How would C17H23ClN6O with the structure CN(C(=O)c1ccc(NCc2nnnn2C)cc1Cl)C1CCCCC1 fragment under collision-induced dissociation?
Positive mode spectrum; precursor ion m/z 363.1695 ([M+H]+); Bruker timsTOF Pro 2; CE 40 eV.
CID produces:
139.019 = 8, 140.027 = 24, 166.006 = 18, 168.021 = 3, 169.029 = 5, 193.017 = 5, 197.048 = 100, 224.059 = 7, 279.126 = 42
CCS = 186.6
